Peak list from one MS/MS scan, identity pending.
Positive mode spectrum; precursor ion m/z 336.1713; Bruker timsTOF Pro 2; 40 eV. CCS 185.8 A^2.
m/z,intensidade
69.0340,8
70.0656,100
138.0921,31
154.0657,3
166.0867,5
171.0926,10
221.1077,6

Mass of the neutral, [M+H]+ basis: 336.1713 - 1.0073 = 335.1640 Da
36 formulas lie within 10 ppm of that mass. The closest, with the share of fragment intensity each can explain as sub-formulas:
C20H21N3O2 +1.9 ppm, 100%
C10H19F2N9O2 +3.1 ppm, 100%
C13H18FN9O +6.5 ppm, 100%
Parsimony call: C20H21N3O2 (+1.9 ppm, RDBE 12) beats C10H19F2N9O2, which covers the fragments equally but needs more heteroatom kinds.
Can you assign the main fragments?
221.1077 C15H13N2+, loss of C5H9NO2
171.0926 C11H11N2+, loss of C9H11NO2
166.0867 C9H12NO2+, loss of C11H10N2
138.0921 C8H12NO+, loss of C12H10N2O
70.0656 C4H8N+, loss of C16H14N2O2; pyrrolinium (proline/pyrrolidine immonium)
69.0340 C4H5O+, loss of C16H17N3O
Spectrum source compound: O=C(Nc1ccc(-c2ccccc2)cn1)C1CCCN1C(=O)C1CC1, C20H21N3O2.
